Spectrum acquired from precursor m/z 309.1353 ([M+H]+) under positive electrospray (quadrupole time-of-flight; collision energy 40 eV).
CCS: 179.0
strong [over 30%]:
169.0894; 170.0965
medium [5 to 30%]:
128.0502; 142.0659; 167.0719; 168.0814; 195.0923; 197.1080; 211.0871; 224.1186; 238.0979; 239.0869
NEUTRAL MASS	308.1273
FORMULA	C17H16N4O2
FRAGMENTS	238.0979 C14H12N3O+, 224.1186 C14H14N3+, 169.0894 C12H11N+, 168.0814 C12H10N+, 167.0719 C12H9N+, 142.0659 C10H8N+, 128.0502 C9H6N+
SMILES	C1CC1c1cc(-c2nc(CC(=O)NC)no2)c2ccccc2n1
